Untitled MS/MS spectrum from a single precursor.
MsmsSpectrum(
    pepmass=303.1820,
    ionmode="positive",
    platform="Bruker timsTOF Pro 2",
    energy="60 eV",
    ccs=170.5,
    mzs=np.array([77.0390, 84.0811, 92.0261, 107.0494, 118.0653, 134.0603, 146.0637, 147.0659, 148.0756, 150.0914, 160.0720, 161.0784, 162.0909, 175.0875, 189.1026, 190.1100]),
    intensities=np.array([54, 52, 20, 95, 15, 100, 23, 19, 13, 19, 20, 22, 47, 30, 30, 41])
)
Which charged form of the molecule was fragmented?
[M+H]+
Exact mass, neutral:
302.1743
Best-matching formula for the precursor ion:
C16H23N4O2+
What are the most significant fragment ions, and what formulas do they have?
162.0909 C10H12NO+; 134.0603 C8H8NO+; 107.0494 C7H7O+; 84.0811 C5H10N+; 77.0390 C6H5+
What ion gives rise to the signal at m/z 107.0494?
C7H7O+
The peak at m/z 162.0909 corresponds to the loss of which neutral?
C6H11N3O
Characteristic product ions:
77.0390 = phenyl
Determine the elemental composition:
C16H22N4O2
Degrees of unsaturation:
8
Groups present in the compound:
methoxy, tertiary amine, aniline nitrogen, benzene ring, piperazine
So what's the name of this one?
1-(3-methoxyphenyl)-4-[1-(5-methyl-1,3,4-oxadiazol-2-yl)ethyl]piperazine
What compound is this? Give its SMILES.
COc1cccc(N2CCN(C(C)c3nnc(C)o3)CC2)c1
